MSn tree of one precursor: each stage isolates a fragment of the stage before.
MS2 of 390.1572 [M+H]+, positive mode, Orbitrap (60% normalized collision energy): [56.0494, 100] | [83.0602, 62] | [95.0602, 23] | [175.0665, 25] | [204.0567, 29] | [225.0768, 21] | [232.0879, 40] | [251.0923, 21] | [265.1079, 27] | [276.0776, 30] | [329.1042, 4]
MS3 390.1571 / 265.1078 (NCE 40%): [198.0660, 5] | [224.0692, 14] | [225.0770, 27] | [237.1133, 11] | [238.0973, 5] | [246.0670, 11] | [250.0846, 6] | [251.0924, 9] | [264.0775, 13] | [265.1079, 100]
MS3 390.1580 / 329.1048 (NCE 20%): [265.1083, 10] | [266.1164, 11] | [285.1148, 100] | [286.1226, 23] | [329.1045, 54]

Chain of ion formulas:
C18H21FN5O4+, minus C3H8FNO3 gives C15H13N4O+
C18H21FN5O4+, minus C2H7NO gives C16H14FN4O3+
What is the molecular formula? C18H20FN5O4
What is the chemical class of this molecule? Diazanaphthalenes / Naphthyridines
Best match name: Gemifloxacin
Assigned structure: CON=C1CN(c2nc3c(cc2F)c(=O)c(C(=O)O)cn3C2CC2)CC1CN
